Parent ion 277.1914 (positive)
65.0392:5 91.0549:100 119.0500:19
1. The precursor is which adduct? [M+H]+
2. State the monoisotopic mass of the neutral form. 276.1838
3. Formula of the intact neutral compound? C16H24N2O2
4. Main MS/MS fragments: 119.0500 C8H7O+, 91.0549 C7H7+, 65.0392 C5H5+
5. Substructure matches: amide; tertiary amine; benzene ring
6. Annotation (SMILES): Cc1ccccc1C(=O)NCC1(N(C)C)CCOCC1
7. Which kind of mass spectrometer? Bruker timsTOF Pro 2
8. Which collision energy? 60 eV
9. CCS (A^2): 166.2
